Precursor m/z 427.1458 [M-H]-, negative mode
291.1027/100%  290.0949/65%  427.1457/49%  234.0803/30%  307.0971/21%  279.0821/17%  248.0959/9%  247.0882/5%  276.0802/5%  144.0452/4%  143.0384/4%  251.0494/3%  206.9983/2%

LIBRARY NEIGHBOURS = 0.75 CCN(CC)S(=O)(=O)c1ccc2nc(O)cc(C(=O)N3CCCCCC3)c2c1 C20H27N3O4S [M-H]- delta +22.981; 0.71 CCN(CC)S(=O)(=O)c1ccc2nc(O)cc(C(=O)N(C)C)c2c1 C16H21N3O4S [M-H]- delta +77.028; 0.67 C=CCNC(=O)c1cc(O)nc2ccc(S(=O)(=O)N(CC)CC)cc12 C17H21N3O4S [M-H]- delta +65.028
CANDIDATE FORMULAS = C17H27ClF2N2O6 (+1.2 ppm), C21H24N4O4S (+2.9 ppm), C14H27ClFN6O4P (+6.3 ppm), C11H25ClF4N8OS (+8.0 ppm), C13H25FN6O7S (+9.6 ppm); 201 CHNOPSFCl formulas within 10 ppm
FORMULA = C21H24N4O4S
SMILES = CCN(CC)S(=O)(=O)c1ccc2nc(O)cc(C(=O)NCCc3ccccn3)c2c1
NAME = 6-(diethylsulfamoyl)-2-hydroxy-N-[2-(pyridin-2-yl)ethyl]quinoline-4-carboxamide
INSTRUMENT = Bruker timsTOF Pro 2
COLLISION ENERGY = 40 eV
CCS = 203.0
